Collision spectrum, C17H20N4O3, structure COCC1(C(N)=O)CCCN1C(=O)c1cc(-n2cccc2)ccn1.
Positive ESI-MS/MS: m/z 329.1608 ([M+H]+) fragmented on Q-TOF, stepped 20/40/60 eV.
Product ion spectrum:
89.0394 = 4
98.0609 = 3 [C5H8NO+]
116.0502 = 26
142.0531 = 10 [C9H6N2+]
143.0611 = 95 [C9H7N2+]
161.0716 = 7 [C9H9N2O+]
171.0560 = 6 [C10H7N2O+]
252.1138 = 5 [C15H14N3O+]
269.1166 = 5
284.1410 = 100 [C16H18N3O2+]
297.1356 = 5 [C16H17N4O2+]
312.1354 = 12 [C17H18N3O3+]
